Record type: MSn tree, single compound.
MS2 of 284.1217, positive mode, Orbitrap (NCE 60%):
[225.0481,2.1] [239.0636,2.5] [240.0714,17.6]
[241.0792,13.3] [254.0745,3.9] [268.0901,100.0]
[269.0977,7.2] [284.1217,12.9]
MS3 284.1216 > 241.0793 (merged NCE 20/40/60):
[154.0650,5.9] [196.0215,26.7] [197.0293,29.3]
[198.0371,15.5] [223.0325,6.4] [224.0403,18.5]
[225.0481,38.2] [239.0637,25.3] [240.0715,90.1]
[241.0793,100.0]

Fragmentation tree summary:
C16H18N3S+ -(C2H5N)-> C14H13N2S+
What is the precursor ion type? [M]+. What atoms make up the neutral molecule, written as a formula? C16H18N3S+. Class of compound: Organoheterocyclic compounds / Benzothiazines. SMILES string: CN(C)c1ccc2nc3ccc(=[N+](C)C)cc-3sc2c1.
